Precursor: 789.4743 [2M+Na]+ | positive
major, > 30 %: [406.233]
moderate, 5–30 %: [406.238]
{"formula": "C20H29N7O", "rdbe": "10", "instrument": "Bruker timsTOF Pro 2", "collision_energy": "40 eV", "ccs": "275.2"}
